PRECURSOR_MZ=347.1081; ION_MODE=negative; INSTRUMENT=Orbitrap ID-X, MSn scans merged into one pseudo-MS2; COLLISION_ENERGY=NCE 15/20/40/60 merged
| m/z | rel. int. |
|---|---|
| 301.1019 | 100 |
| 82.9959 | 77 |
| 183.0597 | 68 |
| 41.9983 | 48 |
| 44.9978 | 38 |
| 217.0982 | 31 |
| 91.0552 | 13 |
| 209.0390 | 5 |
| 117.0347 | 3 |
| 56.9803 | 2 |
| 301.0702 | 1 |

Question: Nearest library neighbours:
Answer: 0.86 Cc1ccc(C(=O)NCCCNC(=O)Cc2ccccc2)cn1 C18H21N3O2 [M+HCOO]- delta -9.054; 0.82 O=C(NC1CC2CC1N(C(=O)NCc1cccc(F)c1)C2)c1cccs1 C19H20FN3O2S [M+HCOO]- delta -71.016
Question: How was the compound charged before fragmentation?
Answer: [M+HCOO]-
Question: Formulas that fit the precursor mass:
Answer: C13H16F6O (-2.1 ppm), C16H18N2O2S (+3.3 ppm), C15H20ClFO3 (+4.6 ppm), C12H18N2O7 (-5.0 ppm); 22 CHNOPSFCl formulas within 5 ppm
Question: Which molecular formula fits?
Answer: C16H18N2O2S
Question: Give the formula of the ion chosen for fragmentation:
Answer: C17H19N2O4S-
Question: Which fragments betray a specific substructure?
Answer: 41.9983 = cyanate
Question: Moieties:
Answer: amide, benzene ring, thiophene
Question: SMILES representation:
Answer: O=C(Cc1ccccc1)NCCCNC(=O)c1cccs1
Question: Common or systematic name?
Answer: N-{3-[(phenylacetyl)amino]propyl}thiophene-2-carboxamide
